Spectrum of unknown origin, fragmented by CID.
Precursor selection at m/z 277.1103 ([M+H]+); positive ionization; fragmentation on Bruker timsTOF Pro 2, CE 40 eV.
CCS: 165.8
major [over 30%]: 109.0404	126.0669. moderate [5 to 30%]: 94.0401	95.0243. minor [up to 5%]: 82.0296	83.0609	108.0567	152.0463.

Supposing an [M+H]+ ion, M works out to 277.1103 - 1.0073 = 276.1030 Da.
Within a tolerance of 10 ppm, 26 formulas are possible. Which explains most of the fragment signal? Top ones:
C10H14F2N4O3 -1.4 ppm, 100%
C13H13FN4O2 +2.8 ppm, 100%
C8H16N6O3S +9.3 ppm, 100%
Equally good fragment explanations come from C13H13FN4O2 and C10H14F2N4O3. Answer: C13H13FN4O2, with +2.8 ppm error and RDBE 9.
Fragments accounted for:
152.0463 C6H6N3O2+, loss of C7H8FN
95.0243 C4H3N2O+, loss of C9H11FN2O
94.0401 C4H4N3+, loss of C9H10FNO2
83.0609 C4H7N2+, loss of C9H7FN2O2
Cleaved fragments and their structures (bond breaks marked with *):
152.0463 *C(=O)Nc1ccnc(OC)n1
95.0243 *Oc1nccc(*)n1
94.0401 *Nc1ccnc(*)n1
Verdict: COc1nccc(NC(=O)NCc2cccc(F)c2)n1 (formula C13H13FN4O2).
